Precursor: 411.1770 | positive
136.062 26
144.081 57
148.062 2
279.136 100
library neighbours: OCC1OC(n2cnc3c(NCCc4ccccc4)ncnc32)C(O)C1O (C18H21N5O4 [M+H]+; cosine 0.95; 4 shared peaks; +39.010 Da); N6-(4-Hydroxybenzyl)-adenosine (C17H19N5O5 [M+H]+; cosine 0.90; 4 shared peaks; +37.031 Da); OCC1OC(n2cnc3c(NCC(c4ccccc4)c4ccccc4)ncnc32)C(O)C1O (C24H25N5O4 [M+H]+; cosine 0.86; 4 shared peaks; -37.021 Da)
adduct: [M+H]+
formula: C20H22N6O4
fragments: 279.136 C15H15N6+; 144.081 C10H10N+; 136.062 C5H6N5+
name: A2AR-agonist-1
smiles: OCC1OC(n2cnc3c(NCCc4c[nH]c5ccccc45)ncnc32)C(O)C1O
instrument: Orbitrap ID-X
collision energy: NCE 30%
